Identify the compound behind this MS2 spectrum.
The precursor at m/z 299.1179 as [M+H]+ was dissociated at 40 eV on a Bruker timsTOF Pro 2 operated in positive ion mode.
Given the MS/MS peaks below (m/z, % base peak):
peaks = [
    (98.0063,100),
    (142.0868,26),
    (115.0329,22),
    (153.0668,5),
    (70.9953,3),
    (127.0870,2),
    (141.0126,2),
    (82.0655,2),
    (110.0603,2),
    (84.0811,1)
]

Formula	C12H18N4O3S
Name	methyl 3-({[(1,3-thiazol-4-yl)methyl]carbamoyl}amino)piperidine-1-carboxylate
Smiles	COC(=O)N1CCCC(NC(=O)NCc2cscn2)C1
